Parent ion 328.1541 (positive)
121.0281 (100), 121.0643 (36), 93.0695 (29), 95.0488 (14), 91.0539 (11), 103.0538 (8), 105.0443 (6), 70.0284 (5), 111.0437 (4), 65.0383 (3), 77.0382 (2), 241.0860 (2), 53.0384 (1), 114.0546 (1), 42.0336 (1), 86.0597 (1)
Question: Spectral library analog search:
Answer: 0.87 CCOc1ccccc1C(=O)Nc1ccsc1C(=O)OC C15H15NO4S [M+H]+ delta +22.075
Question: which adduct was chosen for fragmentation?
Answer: [M+H]+
Question: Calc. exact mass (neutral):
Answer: 327.1471
Question: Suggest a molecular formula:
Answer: C19H21NO4
Question: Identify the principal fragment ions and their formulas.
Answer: 121.0643 C8H9O+; 121.0281 C7H5O2+; 93.0695 C7H9+
Question: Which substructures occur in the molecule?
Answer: amide, benzene ring, morpholine
Question: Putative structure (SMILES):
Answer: C(=O)(c1ccc(OCCOc2ccccc2)cc1)N1CCOCC1
Question: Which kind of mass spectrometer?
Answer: Orbitrap ID-X
Question: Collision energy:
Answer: NCE 60%
